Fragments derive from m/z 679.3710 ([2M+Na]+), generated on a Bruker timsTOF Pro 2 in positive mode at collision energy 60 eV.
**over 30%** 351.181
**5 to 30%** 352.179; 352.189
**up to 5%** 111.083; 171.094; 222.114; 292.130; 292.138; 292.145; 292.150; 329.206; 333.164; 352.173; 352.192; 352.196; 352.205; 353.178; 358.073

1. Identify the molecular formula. C18H24N4O2
2. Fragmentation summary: 292.145 C18H18N3O+
3. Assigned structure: Cc1ccccc1-n1nccc1CN1CCCC(O)(CC(N)=O)C1
